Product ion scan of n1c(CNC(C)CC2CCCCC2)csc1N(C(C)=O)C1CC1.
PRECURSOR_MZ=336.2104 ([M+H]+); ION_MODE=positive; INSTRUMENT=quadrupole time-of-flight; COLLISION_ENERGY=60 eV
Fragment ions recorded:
93.058	9
100.022	21
113.030	15
119.061	40
120.069	100
128.017	22
136.022	9
153.049	15
CCS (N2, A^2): 185.0
